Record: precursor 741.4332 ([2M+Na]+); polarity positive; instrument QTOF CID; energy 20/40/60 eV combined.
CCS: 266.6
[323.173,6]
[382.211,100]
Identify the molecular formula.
C20H29N3O3
Which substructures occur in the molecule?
amide; alcohol; tertiary amine; benzene ring; piperidine
Please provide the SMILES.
Cc1ccc(CN(C(=O)CN2CCCC(O)(CC(N)=O)C2)C2CC2)cc1
